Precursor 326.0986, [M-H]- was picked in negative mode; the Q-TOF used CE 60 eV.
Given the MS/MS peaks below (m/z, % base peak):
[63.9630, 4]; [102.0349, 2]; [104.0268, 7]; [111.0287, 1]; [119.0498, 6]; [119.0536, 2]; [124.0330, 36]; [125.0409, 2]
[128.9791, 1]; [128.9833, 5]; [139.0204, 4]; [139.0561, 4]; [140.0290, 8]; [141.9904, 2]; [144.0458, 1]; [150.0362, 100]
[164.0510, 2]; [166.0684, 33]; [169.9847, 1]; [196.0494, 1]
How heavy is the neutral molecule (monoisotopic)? 327.1053. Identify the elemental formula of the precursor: C14H17FN3O3S-. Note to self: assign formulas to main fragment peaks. 140.0290 C5H6N3S-; 139.0561 C8H8FO-; 119.0498 C8H7O-. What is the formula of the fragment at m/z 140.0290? C5H6N3S-. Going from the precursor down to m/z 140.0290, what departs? C9H11FO3. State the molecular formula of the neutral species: C14H18FN3O3S. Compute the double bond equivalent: 7. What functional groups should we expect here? methoxy, sulfonamide, benzene ring, pyrazole, aryl fluoride. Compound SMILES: CCc1nn(C)cc1NS(=O)(=O)c1ccc(OC)c(F)c1C. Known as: N-(3-ethyl-1-methyl-1H-pyrazol-4-yl)-3-fluoro-4-methoxy-2-methylbenzene-1-sulfonamide.
